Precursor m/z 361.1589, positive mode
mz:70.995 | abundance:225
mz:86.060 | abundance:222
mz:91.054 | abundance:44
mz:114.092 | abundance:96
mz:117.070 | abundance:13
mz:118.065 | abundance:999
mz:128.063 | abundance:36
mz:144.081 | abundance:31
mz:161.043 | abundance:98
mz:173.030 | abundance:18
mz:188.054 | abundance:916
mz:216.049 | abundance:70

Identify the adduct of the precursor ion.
[M+H]+
So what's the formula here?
C19H24N2O3S
Which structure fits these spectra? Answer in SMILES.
c1(-c2nc(CC(=O)N3CCOCC3CCOC)cs2)ccc(C)cc1
Instrument:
Bruker timsTOF Pro 2
Which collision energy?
60 eV
Collision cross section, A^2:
188.3
